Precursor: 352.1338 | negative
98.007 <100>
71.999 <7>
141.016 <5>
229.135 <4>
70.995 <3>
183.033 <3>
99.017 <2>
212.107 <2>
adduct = [M+HCOO]-
candidate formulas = C13H15F2N7 (-0.3 ppm), C15H21N3O2S (+0.5 ppm), C12H19F2N3O4 (+4.0 ppm); 31 CHNOPSFCl formulas within 10 ppm
formula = C15H21N3O2S
smiles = Cc1nc(CNC(=O)CC2CC3CCC2C3)sc1C(N)=O
name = 2-[(2-{bicyclo[2.2.1]heptan-2-yl}acetamido)methyl]-4-methyl-1,3-thiazole-5-carboxamide
instrument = Bruker timsTOF Pro 2
collision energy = 60 eV
ccs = 183.9
